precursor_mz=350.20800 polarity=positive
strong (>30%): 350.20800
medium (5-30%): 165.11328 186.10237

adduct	[M+H]+
candidate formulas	C15H28FN3O5 (-1.6 ppm), C19H23N7 (-2.2 ppm), C16H29F2N3OS (+2.2 ppm), C21H26F3N (-2.9 ppm), C16H32NO5P (-3.1 ppm); 13 CHNOPSFCl formulas within 5 ppm
formula	C19H23N7
fragments	186.10237 C11H12N3+, 165.11328 C8H13N4+
groups	benzene ring, piperazine, pyrimidine
smiles	CCNc1ccnc(N2CCN(c3nc4ccccc4nc3C)CC2)n1
instrument	Orbitrap ID-X
collision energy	NCE 20%
